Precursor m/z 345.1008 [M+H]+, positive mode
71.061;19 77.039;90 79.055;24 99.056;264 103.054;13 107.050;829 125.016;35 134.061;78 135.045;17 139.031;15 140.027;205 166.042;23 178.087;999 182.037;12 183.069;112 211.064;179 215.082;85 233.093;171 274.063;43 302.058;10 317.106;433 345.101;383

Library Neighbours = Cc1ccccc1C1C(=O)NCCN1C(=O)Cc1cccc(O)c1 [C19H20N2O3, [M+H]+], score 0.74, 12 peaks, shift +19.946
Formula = C18H17ClN2O3
Fragments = 317.106 C17H18ClN2O2+, 178.087 C10H12NO2+, 140.027 C7H7ClN+, 107.050 C7H7O+, 99.056 C4H7N2O+
Diagnostic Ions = 77.039 = phenyl
Smiles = O=C1NCCN(C(=O)Cc2cccc(O)c2)C1c1ccccc1Cl
Instrument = Bruker timsTOF Pro 2
Collision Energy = 20/40/60 eV combined
Ccs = 177.6
